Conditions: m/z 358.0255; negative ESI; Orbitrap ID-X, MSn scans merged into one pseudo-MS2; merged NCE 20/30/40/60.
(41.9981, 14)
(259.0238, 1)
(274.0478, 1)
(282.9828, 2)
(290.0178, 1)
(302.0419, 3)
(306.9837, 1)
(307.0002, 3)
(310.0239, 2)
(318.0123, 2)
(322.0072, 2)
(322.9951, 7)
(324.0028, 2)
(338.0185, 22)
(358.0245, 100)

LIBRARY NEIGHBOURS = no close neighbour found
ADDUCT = [M-H]-
FORMULA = C16H10ClF4NO2
FRAGMENTS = 338.0185 C16H8ClF3NO2-, 322.9951 C15H5ClF3NO2-, 307.0002 C15H5ClF3NO-, 41.9981 CNO-
CLASS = Indoles and derivatives / Indolines
GROUPS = lactam; methoxy; benzene ring; trifluoromethyl; aryl chloride
NAME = Flindokalner
SMILES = COc1ccc(Cl)cc1C1(F)C(=O)Nc2cc(C(F)(F)F)ccc21
